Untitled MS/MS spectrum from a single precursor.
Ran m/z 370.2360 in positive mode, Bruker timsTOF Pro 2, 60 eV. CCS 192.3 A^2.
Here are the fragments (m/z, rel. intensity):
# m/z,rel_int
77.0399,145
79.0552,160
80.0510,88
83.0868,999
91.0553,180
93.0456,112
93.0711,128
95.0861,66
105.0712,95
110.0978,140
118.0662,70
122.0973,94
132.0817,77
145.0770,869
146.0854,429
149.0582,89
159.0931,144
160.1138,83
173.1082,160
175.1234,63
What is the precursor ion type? [M+H]+
So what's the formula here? C19H27N7O
Deduced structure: CC1(C(=O)NCC23CCCC2CN(c2ccc4nnnn4n2)C3)CCCC1
